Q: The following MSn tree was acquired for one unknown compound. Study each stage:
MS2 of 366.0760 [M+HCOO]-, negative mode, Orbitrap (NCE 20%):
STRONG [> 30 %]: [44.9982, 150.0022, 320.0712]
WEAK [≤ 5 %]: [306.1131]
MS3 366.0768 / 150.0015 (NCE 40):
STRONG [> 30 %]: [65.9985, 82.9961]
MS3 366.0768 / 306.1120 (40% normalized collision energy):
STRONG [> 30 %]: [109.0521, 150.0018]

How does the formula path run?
C15H16N3O6S-, minus C8H12N2O5 gives C7H4NOS-
C15H16N3O6S-, minus COS gives C14H16N3O5-
Candidate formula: C14H15N3O4S. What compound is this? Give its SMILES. NC(=O)C1(O)CCN(C(=O)c2cc(-c3cccs3)on2)CC1.
